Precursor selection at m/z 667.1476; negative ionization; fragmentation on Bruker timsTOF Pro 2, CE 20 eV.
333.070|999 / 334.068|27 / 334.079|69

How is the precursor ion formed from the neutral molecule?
[2M-H]-
Which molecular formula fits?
C16H15FN2O3S
